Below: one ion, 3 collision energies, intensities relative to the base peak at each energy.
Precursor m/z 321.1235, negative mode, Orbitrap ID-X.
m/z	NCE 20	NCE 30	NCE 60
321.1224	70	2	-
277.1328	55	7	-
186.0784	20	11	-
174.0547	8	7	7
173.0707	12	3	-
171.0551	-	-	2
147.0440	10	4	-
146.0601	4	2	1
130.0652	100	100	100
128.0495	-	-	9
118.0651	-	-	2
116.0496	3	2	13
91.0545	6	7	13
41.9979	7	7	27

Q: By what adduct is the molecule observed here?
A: [M-H]-
Q: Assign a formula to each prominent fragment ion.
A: 277.1328 C18H17N2O-; 186.0784 C11H10N2O-; 173.0707 C10H9N2O-; 130.0652 C9H8N-; 116.0496 C8H6N-; 91.0545 C7H7-; 41.9979 CNO-
Q: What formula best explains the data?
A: C19H18N2O3
Q: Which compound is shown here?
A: EiM08-36801
Q: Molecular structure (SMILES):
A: Cn1c(C(=O)NC(Cc2ccccc2)C(=O)O)cc2ccccc21
